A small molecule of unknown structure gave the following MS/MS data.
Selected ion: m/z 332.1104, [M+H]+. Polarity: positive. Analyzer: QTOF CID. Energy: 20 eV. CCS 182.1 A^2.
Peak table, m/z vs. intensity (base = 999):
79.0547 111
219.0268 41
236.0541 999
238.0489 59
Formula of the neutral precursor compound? C18H18FNO2S. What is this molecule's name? 4-(4-fluorophenyl)-N-[(1S,4R)-4-(hydroxymethyl)cyclopent-2-en-1-yl]-5-methylthiophene-2-carboxamide. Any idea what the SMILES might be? Cc1sc(C(=O)NC2C=CC(CO)C2)cc1-c1ccc(F)cc1.
